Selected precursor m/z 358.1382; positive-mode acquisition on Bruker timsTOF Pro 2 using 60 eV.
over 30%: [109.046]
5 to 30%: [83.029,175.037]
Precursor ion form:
[M+H]+
Formula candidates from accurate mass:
C11H16FN9O4 (0.0 ppm), C16H18F3N3O3 (+2.5 ppm), C18H19N3O5 (-4.3 ppm), C15H26ClF2NO2S (-8.9 ppm), C15H24N3O3PS (+9.3 ppm); 76 CHNOPSFCl formulas within 10 ppm
MolecularFormula:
C16H18F3N3O3
Ion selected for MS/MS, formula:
C16H19F3N3O3+
Determine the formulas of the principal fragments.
175.037 C8H6F3O+
SMILES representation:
CCC(NCc1ccccc1OC(F)(F)F)C(=O)Nc1cc(C)on1
